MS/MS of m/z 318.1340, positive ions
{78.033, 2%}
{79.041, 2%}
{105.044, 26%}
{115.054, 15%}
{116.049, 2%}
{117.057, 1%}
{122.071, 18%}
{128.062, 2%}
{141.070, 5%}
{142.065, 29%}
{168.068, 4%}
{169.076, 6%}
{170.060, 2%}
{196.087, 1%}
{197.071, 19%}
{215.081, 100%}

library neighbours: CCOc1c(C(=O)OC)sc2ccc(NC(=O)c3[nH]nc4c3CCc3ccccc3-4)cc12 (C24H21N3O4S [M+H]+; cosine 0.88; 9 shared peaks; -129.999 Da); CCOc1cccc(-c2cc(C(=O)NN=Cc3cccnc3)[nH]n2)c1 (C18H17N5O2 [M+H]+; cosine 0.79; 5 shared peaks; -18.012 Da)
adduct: [M+H]+
candidate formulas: C9H21ClFN5O4 (+0.4 ppm), C18H15N5O (-3.0 ppm), C10H22ClF2N5S (+4.6 ppm); 20 CHNOPSFCl formulas within 5 ppm
formula: C18H15N5O
smiles: O=C(NN=Cc1cccnc1)c1[nH]nc2c1CCc1ccccc1-2
instrument: Orbitrap ID-X
collision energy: NCE 60%
